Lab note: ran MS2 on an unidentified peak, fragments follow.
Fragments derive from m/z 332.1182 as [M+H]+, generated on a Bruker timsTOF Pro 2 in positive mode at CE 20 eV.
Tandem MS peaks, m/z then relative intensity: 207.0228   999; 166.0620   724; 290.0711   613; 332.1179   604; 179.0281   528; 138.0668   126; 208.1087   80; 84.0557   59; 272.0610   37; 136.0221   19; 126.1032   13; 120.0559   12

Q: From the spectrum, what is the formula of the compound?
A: C15H17N5O2S
Q: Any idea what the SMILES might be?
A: CC(C)n1nccc1NC(=O)CCc1nc(-c2ccsc2)no1
